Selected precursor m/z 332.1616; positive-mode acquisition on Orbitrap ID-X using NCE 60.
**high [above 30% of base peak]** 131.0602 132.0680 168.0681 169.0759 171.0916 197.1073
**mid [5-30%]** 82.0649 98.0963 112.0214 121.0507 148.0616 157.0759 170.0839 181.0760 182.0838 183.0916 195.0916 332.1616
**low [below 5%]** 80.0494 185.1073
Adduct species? [M+H]+. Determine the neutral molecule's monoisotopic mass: 331.1545. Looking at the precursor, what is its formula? C18H18N7+. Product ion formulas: 197.1073 C13H13N2+; 195.0916 C13H11N2+; 183.0916 C12H11N2+; 171.0916 C11H11N2+; 169.0759 C11H9N2+; 168.0681 C11H8N2+; 131.0602 C8H7N2+; 121.0507 C5H5N4+. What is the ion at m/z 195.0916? C13H11N2+. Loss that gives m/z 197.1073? C5H5N5. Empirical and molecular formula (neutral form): C18H17N7. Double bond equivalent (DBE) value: 14. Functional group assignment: pyridine; piperidine. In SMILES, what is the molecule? n1c(C2CCN(c3ccc4nncn4n3)CC2)ccc2cccnc12. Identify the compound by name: 2-(1-{[1,2,4]triazolo[4,3-b]pyridazin-6-yl}piperidin-4-yl)-1,8-naphthyridine.
